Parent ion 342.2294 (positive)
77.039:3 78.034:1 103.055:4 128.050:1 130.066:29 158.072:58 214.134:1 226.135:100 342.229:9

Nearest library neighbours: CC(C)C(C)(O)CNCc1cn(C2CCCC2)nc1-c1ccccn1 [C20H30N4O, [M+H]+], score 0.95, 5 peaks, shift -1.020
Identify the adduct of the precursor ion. [M+H]+
Give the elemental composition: C19H27N5O
Exercise: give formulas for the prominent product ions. 226.135 C14H16N3+, 158.072 C9H8N3+, 130.066 C9H8N+
Elucidated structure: CC(C)NC(=O)CNCc1cn(C2CCCC2)nc1-c1ccccn1
Name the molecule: 2-({[1-cyclopentyl-3-(pyridin-2-yl)-1H-pyrazol-4-yl]methyl}amino)-N-(propan-2-yl)acetamide
Which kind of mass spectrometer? Bruker timsTOF Pro 2
CE: 20/40/60 eV combined
CCS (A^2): 191.2
